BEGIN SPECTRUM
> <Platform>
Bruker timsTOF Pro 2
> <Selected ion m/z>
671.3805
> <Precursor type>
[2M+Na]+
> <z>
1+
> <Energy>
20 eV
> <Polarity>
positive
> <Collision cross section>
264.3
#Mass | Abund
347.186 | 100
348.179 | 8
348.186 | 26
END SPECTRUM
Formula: C19H24N4O
Precursor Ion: C38H48N8NaO2+
